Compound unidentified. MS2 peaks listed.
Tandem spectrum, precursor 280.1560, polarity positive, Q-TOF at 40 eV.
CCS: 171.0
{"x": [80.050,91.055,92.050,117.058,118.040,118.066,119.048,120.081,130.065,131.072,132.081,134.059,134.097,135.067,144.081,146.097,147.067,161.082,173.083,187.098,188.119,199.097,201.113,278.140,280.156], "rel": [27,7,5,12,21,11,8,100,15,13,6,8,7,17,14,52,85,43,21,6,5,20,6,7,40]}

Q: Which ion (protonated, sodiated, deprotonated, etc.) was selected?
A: [M+H]+
Q: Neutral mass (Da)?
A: 279.1484
Q: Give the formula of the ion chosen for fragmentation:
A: C16H18N5+
Q: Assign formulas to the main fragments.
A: 147.067 C7H7N4+, 146.097 C10H12N+, 120.081 C8H10N+
Q: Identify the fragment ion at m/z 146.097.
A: C10H12N+
Q: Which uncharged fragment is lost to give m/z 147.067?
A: C9H11N
Q: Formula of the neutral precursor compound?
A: C16H17N5
Q: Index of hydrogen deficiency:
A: 11
Q: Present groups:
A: aniline nitrogen; pyridine; piperidine; pyrimidine
Q: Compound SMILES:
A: c1cc(C2CCN(c3ncnc4[nH]ccc34)CC2)ccn1
